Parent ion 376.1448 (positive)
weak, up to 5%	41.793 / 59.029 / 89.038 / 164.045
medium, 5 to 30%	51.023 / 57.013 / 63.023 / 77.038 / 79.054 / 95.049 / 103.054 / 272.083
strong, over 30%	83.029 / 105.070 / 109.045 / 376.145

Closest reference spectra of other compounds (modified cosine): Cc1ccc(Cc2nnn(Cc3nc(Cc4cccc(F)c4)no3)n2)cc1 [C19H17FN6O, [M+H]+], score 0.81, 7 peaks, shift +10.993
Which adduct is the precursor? [M+H]+
Candidate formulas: C12H25NO12 (-0.4 ppm), C22H18FN3O2 (-2.1 ppm), C12H22ClN9OS (+5.0 ppm); 50 CHNOPSFCl formulas within 5 ppm
What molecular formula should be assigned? C22H18FN3O2
What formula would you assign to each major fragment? 109.045 C7H6F+; 105.070 C8H9+; 103.054 C8H7+; 79.054 C6H7+; 77.038 C6H5+
Substructure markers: 109.045 = fluorobenzyl, 77.038 = phenyl
Substructure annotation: benzene ring; pyridine; pyrimidine; aryl fluoride
Give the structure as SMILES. O=c1c2ncccc2n(Cc2ccccc2F)c(=O)n1CCc1ccccc1
Instrument: Orbitrap ID-X, MSn scans merged into one pseudo-MS2
Energy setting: stepped or merged NCE 20/40/45/60
